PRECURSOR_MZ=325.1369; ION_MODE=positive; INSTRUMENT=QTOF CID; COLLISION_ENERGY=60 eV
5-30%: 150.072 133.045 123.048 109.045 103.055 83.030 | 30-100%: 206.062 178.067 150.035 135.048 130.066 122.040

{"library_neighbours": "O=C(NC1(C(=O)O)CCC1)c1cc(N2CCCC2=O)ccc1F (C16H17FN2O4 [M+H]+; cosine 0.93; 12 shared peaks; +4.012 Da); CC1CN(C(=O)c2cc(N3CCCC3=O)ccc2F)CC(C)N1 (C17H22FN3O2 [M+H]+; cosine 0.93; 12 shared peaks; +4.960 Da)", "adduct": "[M+H]+", "neutral_mass": "324.1285", "formula": "C16H18F2N2O3", "diagnostic_ions": "109.045 = fluorobenzyl", "smiles": "O=C1CCCN1c1ccc(F)c(C(=O)N2CC(F)CC2CO)c1"}
